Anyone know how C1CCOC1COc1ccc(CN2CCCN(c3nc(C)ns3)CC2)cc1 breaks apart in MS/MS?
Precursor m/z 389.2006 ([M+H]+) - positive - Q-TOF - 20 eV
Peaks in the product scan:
**STRONG (over 30%)** 191.107
**MEDIUM (5 to 30%)** 85.066 107.050
**WEAK (up to 5%)** 389.201
